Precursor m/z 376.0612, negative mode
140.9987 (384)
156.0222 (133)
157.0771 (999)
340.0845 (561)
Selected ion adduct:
[M+Cl]-
Q: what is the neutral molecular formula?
C18H16ClN3O2
Proposed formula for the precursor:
C18H16Cl2N3O2-
Determine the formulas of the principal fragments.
340.0845 C18H15ClN3O2-; 157.0771 C10H9N2-; 156.0222 C7H7ClNO-
Number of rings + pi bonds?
12
Structure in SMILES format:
c1cc(OC)c(NC(=O)Nc2cc(C)nc3ccccc23)cc1Cl
Instrument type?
Orbitrap ID-X
Collision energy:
stepped or merged NCE 15/20/60
